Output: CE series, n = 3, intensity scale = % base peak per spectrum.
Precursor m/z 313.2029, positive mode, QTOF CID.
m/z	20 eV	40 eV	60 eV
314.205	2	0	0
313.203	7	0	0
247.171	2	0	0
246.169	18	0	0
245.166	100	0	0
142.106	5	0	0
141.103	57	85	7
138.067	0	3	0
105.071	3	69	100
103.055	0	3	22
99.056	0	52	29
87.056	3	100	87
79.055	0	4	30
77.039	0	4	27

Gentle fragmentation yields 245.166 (C15H21N2O+) as the main ion, while stronger fragmentation makes 105.071 (C8H9+) the main ion.
Adduct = [M+H]+
Formula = C18H24N4O
Smiles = c1ccc(C(C)N(CC2CC2)C(=O)NCCn2ccnc2)cc1
